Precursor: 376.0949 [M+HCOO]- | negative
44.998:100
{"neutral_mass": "331.0966", "candidate_formulas": "C14H16F3N3OS (+0.2 ppm), C12H18F4NO3P (+2.0 ppm), C10H15FN7O3P (+2.7 ppm), C10H20Cl2FN5O2 (-3.4 ppm), C13H15F2N3O5 (-3.9 ppm); 37 CHNOPSFCl formulas within 5 ppm", "formula": "C14H16F3N3OS", "smiles": "Cn1cc(-c2ccc(CCNC(=O)CCC(F)(F)F)s2)cn1", "instrument": "Orbitrap ID-X", "collision_energy": "60% (normalized)"}
